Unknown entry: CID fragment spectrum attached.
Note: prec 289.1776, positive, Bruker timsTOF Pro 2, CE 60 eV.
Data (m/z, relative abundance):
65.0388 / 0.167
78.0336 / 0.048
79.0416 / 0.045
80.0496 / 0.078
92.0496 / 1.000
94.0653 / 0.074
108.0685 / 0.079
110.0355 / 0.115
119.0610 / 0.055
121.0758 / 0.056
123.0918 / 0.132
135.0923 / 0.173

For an [M+H]+ ion, the uncharged species has mass 289.1776 - 1.0073 = 288.1703 Da.
14 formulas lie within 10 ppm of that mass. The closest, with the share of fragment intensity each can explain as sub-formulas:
C14H20N6O +1.6 ppm, 100%
C11H21FN6O2 -2.4 ppm, 97%
C12H25N4O2P -4.1 ppm, 97%
Going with C14H20N6O here - most fragments fit it, +1.6 ppm off, RDBE 8.
Fragment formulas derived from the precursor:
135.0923 C8H11N2+, loss of C6H10N4O
123.0918 C7H11N2+, loss of C7H10N4O
121.0758 C7H9N2+, loss of C7H12N4O
119.0610 C7H7N2+, loss of C7H14N4O
110.0355 C4H4N3O+, loss of C10H17N3
108.0685 C6H8N2+, loss of C8H13N4O
94.0653 C6H8N+, loss of C8H13N5O
92.0496 C6H6N+, loss of C8H15N5O
80.0496 C5H6N+, loss of C9H15N5O
Likely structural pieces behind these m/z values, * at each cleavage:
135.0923 *Cc1cccnc1N(C)C
123.0918 *c1cccnc1N(C)C
121.0758 *c1cccnc1N(C)C
119.0610 *c1cccnc1N(C)C
Spectrum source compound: CCn1cc(NC(=O)NCc2cccnc2N(C)C)cn1, C14H20N6O.
